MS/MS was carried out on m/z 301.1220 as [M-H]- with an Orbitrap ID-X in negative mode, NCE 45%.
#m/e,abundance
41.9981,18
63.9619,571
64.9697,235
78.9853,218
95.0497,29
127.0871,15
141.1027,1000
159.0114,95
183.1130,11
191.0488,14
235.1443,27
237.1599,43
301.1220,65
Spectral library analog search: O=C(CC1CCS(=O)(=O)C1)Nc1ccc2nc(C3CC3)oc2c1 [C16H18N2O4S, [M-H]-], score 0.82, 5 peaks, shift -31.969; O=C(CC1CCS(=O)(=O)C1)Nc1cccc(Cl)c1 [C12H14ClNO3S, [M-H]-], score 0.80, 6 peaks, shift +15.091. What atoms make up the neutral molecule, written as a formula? C13H22N2O4S. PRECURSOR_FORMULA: C13H21N2O4S-. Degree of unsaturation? 4. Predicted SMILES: O=C(CC1CCS(=O)(=O)C1)NNC(=O)C1CCCCC1.
